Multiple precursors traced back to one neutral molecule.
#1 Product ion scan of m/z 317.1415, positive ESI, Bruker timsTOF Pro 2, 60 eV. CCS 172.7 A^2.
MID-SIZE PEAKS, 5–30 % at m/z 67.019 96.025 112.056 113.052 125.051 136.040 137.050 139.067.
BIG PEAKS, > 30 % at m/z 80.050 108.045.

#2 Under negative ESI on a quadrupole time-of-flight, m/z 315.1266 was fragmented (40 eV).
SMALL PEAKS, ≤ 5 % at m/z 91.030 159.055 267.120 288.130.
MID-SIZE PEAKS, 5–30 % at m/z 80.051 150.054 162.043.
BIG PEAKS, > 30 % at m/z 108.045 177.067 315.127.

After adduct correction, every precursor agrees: 316.1342 from 317.1415 as [M+H]+; 316.1339 from 315.1266 as [M-H]-.
Q: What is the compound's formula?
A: C16H17FN4O2
Q: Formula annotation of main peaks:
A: from the [M-H]- precursor, 177.067 C9H9N2O2-, 162.043 C8H6N2O2-, 159.055 C9H7N2O-, 108.045 C6H6NO-, 80.051 C5H6N-
Q: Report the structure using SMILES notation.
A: C1CN(C(=O)c2cc(C)nc(O)c2)CCN1c1ncccc1F
